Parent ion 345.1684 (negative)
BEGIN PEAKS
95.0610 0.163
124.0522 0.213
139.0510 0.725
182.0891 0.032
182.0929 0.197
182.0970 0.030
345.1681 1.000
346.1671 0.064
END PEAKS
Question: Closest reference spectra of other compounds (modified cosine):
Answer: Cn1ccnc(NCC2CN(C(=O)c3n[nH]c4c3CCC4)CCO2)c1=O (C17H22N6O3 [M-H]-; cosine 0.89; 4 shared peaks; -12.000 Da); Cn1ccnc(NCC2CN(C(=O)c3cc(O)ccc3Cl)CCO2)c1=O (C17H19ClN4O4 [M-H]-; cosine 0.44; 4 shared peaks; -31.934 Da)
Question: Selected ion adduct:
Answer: [M-H]-
Question: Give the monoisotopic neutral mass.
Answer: 346.1753
Question: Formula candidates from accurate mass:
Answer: C16H22N6O3 (+1.0 ppm), C13H23FN6O4 (-2.3 ppm), C21H24F2O2 (+3.6 ppm), C14H27N4O4P (-3.8 ppm); 48 CHNOPSFCl formulas within 10 ppm
Question: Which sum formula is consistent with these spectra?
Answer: C16H22N6O3
Question: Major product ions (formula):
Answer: 182.0929 C8H12N3O2-, 139.0510 C6H7N2O2-, 124.0522 C5H6N3O-, 95.0610 C5H7N2-
Question: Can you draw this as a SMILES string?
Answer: CCc1cc(C(=O)N2CCOC(CNc3nccn(C)c3=O)C2)[nH]n1
Question: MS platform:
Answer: Bruker timsTOF Pro 2
Question: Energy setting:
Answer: 20 eV
Question: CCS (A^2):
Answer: 178.8
